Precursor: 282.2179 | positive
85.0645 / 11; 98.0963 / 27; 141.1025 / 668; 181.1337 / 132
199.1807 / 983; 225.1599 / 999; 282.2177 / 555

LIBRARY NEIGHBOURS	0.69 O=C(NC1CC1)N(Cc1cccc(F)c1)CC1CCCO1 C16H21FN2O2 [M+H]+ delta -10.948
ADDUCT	[M+H]+
NEUTRAL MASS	281.2103
CANDIDATE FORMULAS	C15H27N3O2 (+1.1 ppm), C8H27N9S (-1.4 ppm), C12H28FN3O3 (-3.0 ppm), C10H28ClN7 (+4.1 ppm), C13H26F3N3 (+9.7 ppm); 6 CHNOPSFCl formulas within 10 ppm
FORMULA	C15H27N3O2
FRAGMENTS	225.1599 C12H21N2O2+; 199.1807 C11H23N2O+; 181.1337 C10H17N2O+; 141.1025 C7H13N2O+
GROUPS	amide, urea, piperidine
SMILES	C1CCN(C(=O)NCC=C)CC1CNC(=O)C(C)(C)C
INSTRUMENT	Bruker timsTOF Pro 2
COLLISION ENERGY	20 eV
CCS	171.0
